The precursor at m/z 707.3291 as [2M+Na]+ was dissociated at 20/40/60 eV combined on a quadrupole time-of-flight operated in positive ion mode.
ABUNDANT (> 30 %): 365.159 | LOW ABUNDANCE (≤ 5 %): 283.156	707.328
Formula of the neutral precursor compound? C18H22N4O3
What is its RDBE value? 10
Functional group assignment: ester; amide; methoxy; benzene ring
Structure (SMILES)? COC(=O)C1(NC(=O)c2cnn(-c3ccccc3)n2)CCC(C)CC1
